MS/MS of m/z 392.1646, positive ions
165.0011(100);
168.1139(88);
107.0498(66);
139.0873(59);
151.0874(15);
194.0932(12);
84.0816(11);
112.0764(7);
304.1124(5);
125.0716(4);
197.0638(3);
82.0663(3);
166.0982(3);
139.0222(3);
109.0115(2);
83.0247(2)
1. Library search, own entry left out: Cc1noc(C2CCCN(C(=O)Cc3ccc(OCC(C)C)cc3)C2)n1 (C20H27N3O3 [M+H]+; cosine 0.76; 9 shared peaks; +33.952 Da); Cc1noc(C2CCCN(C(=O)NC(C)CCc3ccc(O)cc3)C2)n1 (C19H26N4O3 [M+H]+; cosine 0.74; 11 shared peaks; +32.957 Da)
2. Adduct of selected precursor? [M+H]+
3. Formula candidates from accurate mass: C19H25N3O4S (+1.9 ppm), C10H24F2N7O5P (+7.3 ppm), C14H29ClF2N3O3P (-7.6 ppm); 105 CHNOPSFCl formulas within 10 ppm
4. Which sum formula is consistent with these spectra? C19H25N3O4S
5. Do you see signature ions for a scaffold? 84.0816 = tetrahydropyridinium (piperidine type)
6. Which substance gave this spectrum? 1-[3-(3-methyl-1,2,4-oxadiazol-5-yl)piperidin-1-yl]-2-[4-(propane-2-sulfonyl)phenyl]ethan-1-one
7. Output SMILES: Cc1noc(C2CCCN(C(=O)Cc3ccc(S(=O)(=O)C(C)C)cc3)C2)n1
8. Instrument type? Bruker timsTOF Pro 2
9. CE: 40 eV
10. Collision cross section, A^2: 187.1
